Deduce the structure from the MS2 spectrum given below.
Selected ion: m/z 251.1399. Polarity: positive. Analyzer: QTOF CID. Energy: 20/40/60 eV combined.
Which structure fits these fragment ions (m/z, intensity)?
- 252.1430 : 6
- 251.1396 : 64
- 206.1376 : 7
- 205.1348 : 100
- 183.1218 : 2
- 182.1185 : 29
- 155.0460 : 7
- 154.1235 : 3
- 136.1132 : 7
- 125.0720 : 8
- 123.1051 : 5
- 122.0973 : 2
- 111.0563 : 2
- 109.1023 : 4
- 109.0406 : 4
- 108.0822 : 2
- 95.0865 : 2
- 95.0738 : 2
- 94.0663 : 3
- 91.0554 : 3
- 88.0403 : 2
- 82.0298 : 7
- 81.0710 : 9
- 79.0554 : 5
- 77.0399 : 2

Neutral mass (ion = [M+H]+): 251.1399 - 1.0073 = 250.1326 Da.
10 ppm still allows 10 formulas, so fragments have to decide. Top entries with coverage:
C10H19FN2O4 -1.0 ppm, 62%
C13H18N2O3 +3.5 ppm, 92%
C11H15FN6 -6.4 ppm, 64%
C7H19N6O2P +7.6 ppm, 88%
m/z 109.1023: C8H13+ (C13H18N2O3); unassigned (C7H19N6O2P).
Most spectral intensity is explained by C13H18N2O3; it sits at +3.5 ppm with RDBE 6.
Fragment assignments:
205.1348 C12H17N2O+, loss of formic acid (or H2O + CO) (CH2O2)
182.1185 C10H16NO2+, loss of C3H3NO
155.0460 C6H7N2O3+, loss of C7H12
136.1132 C9H14N+, loss of C4H5NO3
125.0720 C6H9N2O+, loss of C7H10O2
82.0298 C4H4NO+, loss of C9H15NO2
81.0710 C6H9+, loss of C7H10N2O3
Thus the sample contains 1-[(1,2-oxazol-3-yl)methyl]-octahydro-1H-indole-2-carboxylic acid (C13H18N2O3), drawn as O=C(O)C1CC2CCCCC2N1Cc1ccon1.
